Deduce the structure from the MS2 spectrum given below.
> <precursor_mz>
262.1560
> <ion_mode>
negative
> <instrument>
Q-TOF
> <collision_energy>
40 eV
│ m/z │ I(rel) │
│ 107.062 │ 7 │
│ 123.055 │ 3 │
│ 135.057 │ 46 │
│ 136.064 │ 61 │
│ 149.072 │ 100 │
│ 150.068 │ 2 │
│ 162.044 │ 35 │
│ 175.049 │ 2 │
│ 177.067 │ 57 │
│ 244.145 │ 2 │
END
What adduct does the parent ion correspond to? [M-H]-
What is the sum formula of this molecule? C14H21N3O2
Annotated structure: Cc1nc(C)[nH]c(=O)c1CCC(=O)NC(C)C1CC1
